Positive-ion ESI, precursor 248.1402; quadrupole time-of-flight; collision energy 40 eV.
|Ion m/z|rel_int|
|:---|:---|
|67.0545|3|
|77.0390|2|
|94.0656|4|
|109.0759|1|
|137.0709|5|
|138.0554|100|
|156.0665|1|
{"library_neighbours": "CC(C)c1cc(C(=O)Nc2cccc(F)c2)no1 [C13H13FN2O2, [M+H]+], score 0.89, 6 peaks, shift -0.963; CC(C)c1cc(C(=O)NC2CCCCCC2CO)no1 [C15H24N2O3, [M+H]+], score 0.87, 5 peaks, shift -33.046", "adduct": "[M+H]+", "candidate_formulas": "C11H22NO3P (-3.3 ppm), C13H17N3O2 (+3.4 ppm), C8H17F4N3O (+8.7 ppm); 6 CHNOPSFCl formulas within 10 ppm", "formula": "C13H17N3O2", "fragments": "138.0554 C7H8NO2+; 137.0709 C7H9N2O+; 94.0656 C6H8N+", "smiles": "CC(C)c1cc(C(=O)N2CCC(C)(C#N)C2)no1", "name": "3-methyl-1-[5-(propan-2-yl)-1,2-oxazole-3-carbonyl]pyrrolidine-3-carbonitrile"}
